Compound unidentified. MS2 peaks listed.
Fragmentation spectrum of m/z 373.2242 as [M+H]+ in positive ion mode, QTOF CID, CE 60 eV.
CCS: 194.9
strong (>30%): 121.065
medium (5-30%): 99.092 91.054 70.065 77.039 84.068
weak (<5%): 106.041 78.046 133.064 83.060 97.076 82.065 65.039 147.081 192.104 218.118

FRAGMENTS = 121.065 C8H9O+, 99.092 C5H11N2+, 91.054 C7H7+, 77.039 C6H5+, 70.065 C4H8N+
DIAGNOSTIC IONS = 91.054 = benzyl/tropylium; 77.039 = phenyl
FORMULA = C20H28N4O3
GROUPS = amide, methoxy, tertiary amine, benzene ring, piperazine
SMILES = COc1cccc(CC(=O)N2CCN(Cc3noc(CC(C)C)n3)CC2)c1
